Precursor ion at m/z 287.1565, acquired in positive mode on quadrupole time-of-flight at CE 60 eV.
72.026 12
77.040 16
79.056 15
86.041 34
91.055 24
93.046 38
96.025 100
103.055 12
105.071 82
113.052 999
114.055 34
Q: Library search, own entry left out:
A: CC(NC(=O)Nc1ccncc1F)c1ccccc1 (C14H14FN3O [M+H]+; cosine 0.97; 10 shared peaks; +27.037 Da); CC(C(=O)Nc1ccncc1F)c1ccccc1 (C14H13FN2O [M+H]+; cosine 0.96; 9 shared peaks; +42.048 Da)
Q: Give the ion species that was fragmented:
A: [M+H]+
Q: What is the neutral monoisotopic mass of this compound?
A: 286.1481
Q: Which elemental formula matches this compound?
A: C17H19FN2O
Q: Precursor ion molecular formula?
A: C17H20FN2O+
Q: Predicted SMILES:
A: CC(C)Cc1ccc(CC(=O)Nc2ccncc2F)cc1
